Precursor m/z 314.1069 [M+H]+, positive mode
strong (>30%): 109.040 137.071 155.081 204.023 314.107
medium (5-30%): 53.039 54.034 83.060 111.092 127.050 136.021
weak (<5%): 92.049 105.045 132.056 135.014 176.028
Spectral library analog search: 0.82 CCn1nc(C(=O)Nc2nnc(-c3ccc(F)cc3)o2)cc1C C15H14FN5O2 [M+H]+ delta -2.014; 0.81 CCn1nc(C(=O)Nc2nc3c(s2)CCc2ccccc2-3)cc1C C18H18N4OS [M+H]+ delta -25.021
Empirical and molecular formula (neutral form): C15H15N5OS
Which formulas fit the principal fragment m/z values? 204.023 C9H6N3OS+; 137.071 C7H9N2O+; 111.092 C6H11N2+; 109.040 C5H5N2O+; 83.060 C4H7N2+
Best-matching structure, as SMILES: CCn1nc(C(=O)Nc2nc(-c3cccnc3)cs2)cc1C
MS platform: Orbitrap ID-X, MSn scans merged into one pseudo-MS2
Which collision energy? NCE 20/40/45/60 merged
